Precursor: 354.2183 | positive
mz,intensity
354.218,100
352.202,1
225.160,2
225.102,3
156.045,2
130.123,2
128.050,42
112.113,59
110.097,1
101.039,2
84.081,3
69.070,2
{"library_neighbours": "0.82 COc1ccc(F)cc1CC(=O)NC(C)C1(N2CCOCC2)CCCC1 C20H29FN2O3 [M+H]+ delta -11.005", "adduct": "[M+H]+", "candidate_formulas": "C14H27N9S (0.0 ppm), C21H27N3O2 (+2.0 ppm), C19H32NO3P (-2.7 ppm), C16H25F2N7 (-8.3 ppm); 31 CHNOPSFCl formulas within 10 ppm", "formula": "C21H27N3O2", "fragments": "128.050 C9H6N+; 112.113 C7H14N+; 84.081 C5H10N+", "diagnostic_ions": "84.081 = tetrahydropyridinium (piperidine type)", "rdbe": "10", "smiles": "O=C(c1nccc2ccccc12)N1CCC(OCCN2CCCCC2)C1", "name": "1-{3-[2-(piperidin-1-yl)ethoxy]pyrrolidine-1-carbonyl}isoquinoline", "instrument": "Bruker timsTOF Pro 2", "collision_energy": "stepped 20/40/60 eV", "ccs": "179.8"}
